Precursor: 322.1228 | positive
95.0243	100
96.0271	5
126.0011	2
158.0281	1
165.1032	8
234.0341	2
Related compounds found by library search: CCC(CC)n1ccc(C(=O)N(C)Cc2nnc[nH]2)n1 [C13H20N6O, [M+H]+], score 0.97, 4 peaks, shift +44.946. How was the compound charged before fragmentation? [M+H]+. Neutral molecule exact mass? 321.1147. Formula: C15H19N3O3S. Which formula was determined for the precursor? C15H20N3O3S+. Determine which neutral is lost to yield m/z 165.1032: C6H7NO2S. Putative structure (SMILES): CCC(CC)n1ccc(C(=O)Nc2ccc(C(=O)OC)s2)n1. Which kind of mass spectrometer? Bruker timsTOF Pro 2. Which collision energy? 40 eV. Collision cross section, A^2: 180.3.
